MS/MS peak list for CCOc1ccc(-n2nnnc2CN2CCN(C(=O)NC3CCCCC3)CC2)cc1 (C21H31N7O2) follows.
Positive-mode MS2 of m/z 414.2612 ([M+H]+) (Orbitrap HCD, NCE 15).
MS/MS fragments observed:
99.0916:79[C5H11N2+] 224.1759:13[C12H22N3O+] 289.1773:100[C14H21N6O+]
